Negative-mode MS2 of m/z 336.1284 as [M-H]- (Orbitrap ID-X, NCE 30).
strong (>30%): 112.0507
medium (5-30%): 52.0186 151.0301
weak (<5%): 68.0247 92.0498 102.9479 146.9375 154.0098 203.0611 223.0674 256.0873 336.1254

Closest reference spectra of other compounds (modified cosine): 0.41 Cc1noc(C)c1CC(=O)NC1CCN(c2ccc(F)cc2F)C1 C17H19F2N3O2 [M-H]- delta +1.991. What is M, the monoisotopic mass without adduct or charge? 337.1350. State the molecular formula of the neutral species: C15H17F2N5O2. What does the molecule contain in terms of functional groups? methoxy; urea; benzene ring; pyrrolidine; aryl fluoride. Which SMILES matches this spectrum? COCc1cn(C2CCN(C(=O)Nc3c(F)cccc3F)C2)nn1.
